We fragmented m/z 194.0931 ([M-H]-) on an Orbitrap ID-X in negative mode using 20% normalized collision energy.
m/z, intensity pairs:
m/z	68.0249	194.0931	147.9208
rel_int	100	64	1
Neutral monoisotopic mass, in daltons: 195.1008
Which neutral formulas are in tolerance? C9H13N3O2 (-2.1 ppm)
Give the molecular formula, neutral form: C9H13N3O2
Which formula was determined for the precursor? C9H12N3O2-
Putative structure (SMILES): O=C(O)C1CCCCC1n1cncn1
